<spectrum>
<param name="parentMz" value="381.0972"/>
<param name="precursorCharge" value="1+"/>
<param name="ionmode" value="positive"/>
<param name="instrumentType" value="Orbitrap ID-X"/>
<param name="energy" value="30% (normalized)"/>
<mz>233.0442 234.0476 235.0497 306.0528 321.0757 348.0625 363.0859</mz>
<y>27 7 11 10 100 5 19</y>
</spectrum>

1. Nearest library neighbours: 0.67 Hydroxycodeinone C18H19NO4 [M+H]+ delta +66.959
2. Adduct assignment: [M+H-H2O]+
3. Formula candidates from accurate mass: C9H16ClF5N8O2 (0.0 ppm), C21H18O8 (+0.8 ppm), C14H23F5O3S2 (-1.0 ppm); 104 CHNOPSFCl formulas within 5 ppm
4. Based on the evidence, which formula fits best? C21H18O8
5. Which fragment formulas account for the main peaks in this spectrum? 363.0859 C21H15O6+; 348.0625 C20H12O6+; 321.0757 C19H13O5+; 306.0528 C18H10O5+; 233.0442 C12H9O5+
6. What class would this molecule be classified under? Naphthacenes
7. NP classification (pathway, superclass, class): Polyketides; Polycyclic aromatic polyketides; Anthracyclines
8. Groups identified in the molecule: ketone; phenol; alcohol; methoxy; benzene ring
9. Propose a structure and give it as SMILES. c1ccc2c(c1OC)C(=O)c1c(O)c3c(c(O)c1C2=O)CC(O)(C(C)=O)CC3O
10. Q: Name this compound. Daunomycinone
11. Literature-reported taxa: Streptomyces coeruleorubidus, Streptomyces peucetius
